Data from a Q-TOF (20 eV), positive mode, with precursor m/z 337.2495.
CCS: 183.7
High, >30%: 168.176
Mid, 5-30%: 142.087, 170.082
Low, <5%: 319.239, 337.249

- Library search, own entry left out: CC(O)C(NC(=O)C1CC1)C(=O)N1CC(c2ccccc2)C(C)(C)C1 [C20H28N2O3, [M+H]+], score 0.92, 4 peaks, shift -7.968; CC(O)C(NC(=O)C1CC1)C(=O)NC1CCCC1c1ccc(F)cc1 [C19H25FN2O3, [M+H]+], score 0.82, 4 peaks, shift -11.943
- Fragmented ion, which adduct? [M+H]+
- Formula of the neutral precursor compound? C19H32N2O3
- Predicted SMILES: CC(O)C(NC(=O)C1CC1)C(=O)N1CCCC2(CCCCCC2)C1
